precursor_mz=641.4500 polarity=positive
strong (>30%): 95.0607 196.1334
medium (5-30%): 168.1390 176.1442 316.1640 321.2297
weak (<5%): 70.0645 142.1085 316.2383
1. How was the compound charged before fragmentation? [2M+H]+
2. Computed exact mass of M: 320.2212
3. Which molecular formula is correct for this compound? C17H28N4O2
4. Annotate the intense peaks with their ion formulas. 321.2297 C17H29N4O2+, 196.1334 C11H18NO2+, 168.1390 C10H18NO+, 95.0607 C5H7N2+
5. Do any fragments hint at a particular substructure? 70.0645 = pyrrolinium (proline/pyrrolidine immonium)
6. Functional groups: amide, pyrrolidine, pyrazole
7. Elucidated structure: CN(Cc1cnn(C)c1)C(=O)C1CCCN1C(=O)CC(C)(C)C
8. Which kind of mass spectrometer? Bruker timsTOF Pro 2
9. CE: 40 eV
10. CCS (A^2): 255.5
